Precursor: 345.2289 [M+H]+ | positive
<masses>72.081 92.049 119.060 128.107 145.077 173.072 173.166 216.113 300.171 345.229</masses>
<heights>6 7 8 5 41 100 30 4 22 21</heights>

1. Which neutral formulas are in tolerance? C10H30FN8O2P (+0.8 ppm), C19H28N4O2 (+1.2 ppm), C14H29ClN8 (+3.6 ppm); 23 CHNOPSFCl formulas within 10 ppm
2. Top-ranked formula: C19H28N4O2
3. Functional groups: amide; tertiary amine; pyridine; imidazole
4. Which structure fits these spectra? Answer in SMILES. Cc1cccn2cc(CC(=O)N(CCN(C)C)CC3CCCO3)nc12
5. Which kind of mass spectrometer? Bruker timsTOF Pro 2
6. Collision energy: 20/40/60 eV combined
7. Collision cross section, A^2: 179.9
